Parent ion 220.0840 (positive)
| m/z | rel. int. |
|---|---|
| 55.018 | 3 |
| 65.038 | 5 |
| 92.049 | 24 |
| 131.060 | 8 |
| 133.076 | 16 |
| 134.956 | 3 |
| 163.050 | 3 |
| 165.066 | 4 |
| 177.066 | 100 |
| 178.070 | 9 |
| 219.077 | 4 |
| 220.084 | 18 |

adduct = [M]+
neutral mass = 220.0848
formula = C11H12N2O3
fragments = 219.077 C11H11N2O3+, 177.066 C9H9N2O2+, 165.066 C8H9N2O2+, 133.076 C8H9N2+, 131.060 C8H7N2+, 92.049 C6H6N+
smiles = CN1CCC(=O)Nc2cc(C(=O)O)ccc21
instrument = Orbitrap ID-X
collision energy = NCE 20/30/60 merged
